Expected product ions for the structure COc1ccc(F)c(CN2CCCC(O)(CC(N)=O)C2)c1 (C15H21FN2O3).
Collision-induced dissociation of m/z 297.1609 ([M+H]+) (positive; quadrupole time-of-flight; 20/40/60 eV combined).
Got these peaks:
#	Ion m/z	Int. (%)	annotation
1	83.031	9	C5H4F+
2	91.055	6
3	95.030	2	C6H4F+
4	96.038	10	C6H5F+
5	109.046	34	C7H6F+
6	124.033	3	C7H5FO+
7	139.056	100	C8H8FO+
8	168.082	2	C9H11FNO+
9	234.130	17	C14H17FNO+
10	238.125	3	C13H17FNO2+
11	262.125	3	C15H17FNO2+
12	279.151	63	C15H20FN2O2+
13	297.161	79	C15H22FN2O3+
